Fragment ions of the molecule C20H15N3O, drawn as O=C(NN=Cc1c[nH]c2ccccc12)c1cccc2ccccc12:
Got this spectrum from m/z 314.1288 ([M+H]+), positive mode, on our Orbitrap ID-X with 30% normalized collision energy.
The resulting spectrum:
Weak [<5%]: 129.0696 [C10H9+], 186.0659 [C10H8N3O+]
Medium [5-30%]: 172.0759 [C11H10NO+], 314.1294 [C20H16N3O+]
Strong [>30%]: 143.0602 [C9H7N2+], 155.0489 [C11H7O+]
